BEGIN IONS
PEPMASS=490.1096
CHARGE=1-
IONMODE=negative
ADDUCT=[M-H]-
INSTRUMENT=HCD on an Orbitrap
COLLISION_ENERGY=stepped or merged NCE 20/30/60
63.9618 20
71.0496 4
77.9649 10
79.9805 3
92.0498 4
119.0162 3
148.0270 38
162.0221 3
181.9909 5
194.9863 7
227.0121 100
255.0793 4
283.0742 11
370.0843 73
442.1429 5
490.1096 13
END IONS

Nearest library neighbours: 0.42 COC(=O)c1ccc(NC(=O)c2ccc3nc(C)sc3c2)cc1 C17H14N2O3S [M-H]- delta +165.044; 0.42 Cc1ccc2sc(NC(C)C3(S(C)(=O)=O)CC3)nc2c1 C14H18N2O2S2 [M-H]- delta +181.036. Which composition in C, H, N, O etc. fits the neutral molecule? C22H25N3O6S2. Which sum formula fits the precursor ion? C22H24N3O6S2-. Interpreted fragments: 283.0742 C12H15N2O4S-; 227.0121 C8H7N2O4S-; 181.9909 C7H4NO3S-; 77.9649 NO2S-; 63.9618 O2S-. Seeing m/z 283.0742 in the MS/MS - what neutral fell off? C10H9NO2S. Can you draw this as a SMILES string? COc1ccc(N2C(=O)C(C)(C)CS2(=O)=O)cc1S(=O)(=O)NCCc1c[nH]c2ccccc12.
